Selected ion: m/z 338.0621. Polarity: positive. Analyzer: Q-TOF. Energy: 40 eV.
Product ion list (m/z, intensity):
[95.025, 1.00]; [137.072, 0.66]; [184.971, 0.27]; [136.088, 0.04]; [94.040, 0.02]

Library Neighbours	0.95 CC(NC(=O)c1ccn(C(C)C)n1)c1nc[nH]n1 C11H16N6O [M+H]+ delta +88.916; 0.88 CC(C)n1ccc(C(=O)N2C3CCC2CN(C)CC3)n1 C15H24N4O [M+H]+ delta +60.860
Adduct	[M+H]+
Formula	C13H16BrN5O
Precursor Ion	C13H17BrN5O+
Fragments	184.971 C6H6BrN2+; 137.072 C7H9N2O+; 136.088 C7H10N3+; 95.025 C4H3N2O+
Smiles	c1(Br)cnc(C(C)NC(=O)c2ccn(C(C)C)n2)nc1
Name	N-[1-(5-bromopyrimidin-2-yl)ethyl]-1-(propan-2-yl)-1H-pyrazole-3-carboxamide
